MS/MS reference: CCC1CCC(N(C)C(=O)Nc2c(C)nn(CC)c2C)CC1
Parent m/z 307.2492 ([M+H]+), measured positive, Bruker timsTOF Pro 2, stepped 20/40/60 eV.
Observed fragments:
≤ 5 %: 95.0594 [C5H7N2+], 121.0406 [C6H5N2O+]. 5–30 %: 138.0674 [C6H8N3O+], 142.1600 [C9H20N+], 307.2494 [C17H31N4O+]. > 30 %: 166.0989 [C8H12N3O+].
